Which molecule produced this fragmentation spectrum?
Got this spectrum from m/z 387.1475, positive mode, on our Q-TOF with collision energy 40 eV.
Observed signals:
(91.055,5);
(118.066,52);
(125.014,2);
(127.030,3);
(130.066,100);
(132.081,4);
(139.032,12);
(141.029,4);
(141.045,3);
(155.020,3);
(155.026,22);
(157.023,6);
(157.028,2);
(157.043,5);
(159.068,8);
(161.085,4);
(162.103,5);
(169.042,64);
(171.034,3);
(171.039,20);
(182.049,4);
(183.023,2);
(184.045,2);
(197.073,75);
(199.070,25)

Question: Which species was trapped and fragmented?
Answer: [M+H]+
Question: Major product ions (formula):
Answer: 197.073 C11H14ClO+; 169.042 C9H10ClO+; 155.026 C8H8ClO+; 130.066 C9H8N+; 118.066 C8H8N+
Question: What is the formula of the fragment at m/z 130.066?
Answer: C9H8N+
Question: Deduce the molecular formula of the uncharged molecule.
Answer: C21H23ClN2O3
Question: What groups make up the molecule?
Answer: amide; benzene ring; aryl chloride
Question: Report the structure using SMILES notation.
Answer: Cc1cc(OCC(=O)N2c3ccccc3CC2C(N)=O)c(C(C)C)cc1Cl
